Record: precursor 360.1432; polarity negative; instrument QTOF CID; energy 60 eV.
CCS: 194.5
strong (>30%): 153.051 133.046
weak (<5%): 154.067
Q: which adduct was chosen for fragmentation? [M+HCOO]-. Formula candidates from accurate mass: C16H20F3NO2 (+1.2 ppm), C8H19F2N7O4 (-5.3 ppm), C13H21N3O6 (+6.2 ppm), C9H23FN5O4P (-6.9 ppm); 37 CHNOPSFCl formulas within 10 ppm. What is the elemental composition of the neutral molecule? C16H20F3NO2. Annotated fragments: 154.067 C11H8N-, 153.051 C9H7F2-, 133.046 C9H6F-. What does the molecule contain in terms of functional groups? amide, benzene ring, trifluoromethyl. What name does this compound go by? N-{2-[4-(trifluoromethyl)phenyl]propyl}oxane-4-carboxamide. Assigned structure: CC(CNC(=O)C1CCOCC1)c1ccc(C(F)(F)F)cc1.
